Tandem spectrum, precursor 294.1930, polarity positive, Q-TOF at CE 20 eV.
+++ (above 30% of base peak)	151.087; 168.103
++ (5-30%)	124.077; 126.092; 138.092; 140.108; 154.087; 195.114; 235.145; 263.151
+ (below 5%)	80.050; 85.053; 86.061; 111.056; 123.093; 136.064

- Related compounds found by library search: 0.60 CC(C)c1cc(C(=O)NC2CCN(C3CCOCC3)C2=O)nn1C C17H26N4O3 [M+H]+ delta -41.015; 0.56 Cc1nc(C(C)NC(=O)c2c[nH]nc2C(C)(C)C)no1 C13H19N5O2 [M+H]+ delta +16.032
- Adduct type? [M+H]+
- Possible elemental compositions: C14H23N5O2 (+1.9 ppm), C12H28N3O3P (-3.8 ppm), C13H28ClN3O2 (-4.4 ppm), C9H24ClN9 (+4.8 ppm), C11H27N5O2S (-9.6 ppm); 8 CHNOPSFCl formulas within 10 ppm
- What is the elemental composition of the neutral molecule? C14H23N5O2
- Rings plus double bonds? 6
- Structure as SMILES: C1CC1C1COCCN1C(=O)Cn1cc(C(C)NC)nn1
